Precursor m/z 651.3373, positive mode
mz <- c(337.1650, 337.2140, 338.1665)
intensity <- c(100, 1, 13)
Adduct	[2M+Na]+
Neutral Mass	314.1743
Formula	C17H22N4O2
Instrument	Bruker timsTOF Pro 2
Collision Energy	40 eV
Ccs	259.9
